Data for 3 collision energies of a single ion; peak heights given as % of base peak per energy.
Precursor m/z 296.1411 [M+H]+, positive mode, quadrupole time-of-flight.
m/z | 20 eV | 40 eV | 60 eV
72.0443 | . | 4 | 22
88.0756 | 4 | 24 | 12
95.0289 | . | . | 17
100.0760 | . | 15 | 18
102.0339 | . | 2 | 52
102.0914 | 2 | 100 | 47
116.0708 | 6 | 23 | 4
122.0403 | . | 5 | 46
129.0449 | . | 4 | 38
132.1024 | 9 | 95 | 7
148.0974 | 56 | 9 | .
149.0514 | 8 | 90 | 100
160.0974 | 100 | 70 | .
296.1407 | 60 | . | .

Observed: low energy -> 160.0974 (C7H14NO3+) base peak; high energy -> 149.0514 (C8H6FN2+) base peak.
1. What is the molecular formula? C14H18FN3O3
2. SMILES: COCCN(CC(=O)OC)Cc1nc2c(F)cccc2[nH]1
3. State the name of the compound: methyl 2-{[(4-fluoro-1H-1,3-benzodiazol-2-yl)methyl](2-methoxyethyl)amino}acetate
